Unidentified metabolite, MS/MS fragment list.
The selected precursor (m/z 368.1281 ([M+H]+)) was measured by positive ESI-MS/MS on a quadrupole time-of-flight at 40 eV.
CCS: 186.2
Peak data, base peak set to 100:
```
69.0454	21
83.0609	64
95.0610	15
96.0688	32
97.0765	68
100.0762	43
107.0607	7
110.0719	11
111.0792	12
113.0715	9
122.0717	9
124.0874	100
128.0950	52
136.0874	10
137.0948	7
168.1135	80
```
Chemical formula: C16H21N3O5S. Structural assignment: C(=O)(O)c1ccc(S(=O)(=O)Nc2c(C)nn(CCOC)c2C)c(C)c1. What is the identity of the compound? 4-{[1-(2-methoxyethyl)-3,5-dimethyl-1H-pyrazol-4-yl]sulfamoyl}-3-methylbenzoic acid.
